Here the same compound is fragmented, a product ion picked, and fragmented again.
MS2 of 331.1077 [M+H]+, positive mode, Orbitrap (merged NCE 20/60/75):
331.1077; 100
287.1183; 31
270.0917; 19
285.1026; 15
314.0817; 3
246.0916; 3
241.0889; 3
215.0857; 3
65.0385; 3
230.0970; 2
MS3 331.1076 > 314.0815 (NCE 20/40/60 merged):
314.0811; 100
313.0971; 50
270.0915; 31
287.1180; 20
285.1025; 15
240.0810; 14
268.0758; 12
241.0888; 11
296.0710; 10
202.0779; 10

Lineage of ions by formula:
C20H15N2O3+ -(H3N)-> C20H12NO3+
Question: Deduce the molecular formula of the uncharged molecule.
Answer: C20H14N2O3
Question: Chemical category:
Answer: 1-benzopyrans
Question: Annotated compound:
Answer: Rhodamine 110
Question: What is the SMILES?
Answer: N=c1ccc2c(-c3ccccc3C(=O)O)c3ccc(N)cc3oc-2c1
